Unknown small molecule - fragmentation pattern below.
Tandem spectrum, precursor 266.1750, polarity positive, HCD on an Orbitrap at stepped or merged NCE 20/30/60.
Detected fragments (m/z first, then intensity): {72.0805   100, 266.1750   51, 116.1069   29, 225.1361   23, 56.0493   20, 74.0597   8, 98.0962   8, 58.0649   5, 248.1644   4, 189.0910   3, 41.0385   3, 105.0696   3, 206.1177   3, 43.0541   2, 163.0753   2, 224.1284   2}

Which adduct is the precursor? [M+H]+
Precursor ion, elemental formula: C15H24NO3+
What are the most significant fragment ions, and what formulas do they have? 225.1361 C12H19NO3+, 116.1069 C6H14NO+, 72.0805 C4H10N+
Which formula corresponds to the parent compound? C15H23NO3
Present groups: alcohol, secondary amine, benzene ring
Any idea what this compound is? oxprenolol
Structure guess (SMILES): C=CCOc1ccccc1OCC(O)CNC(C)C
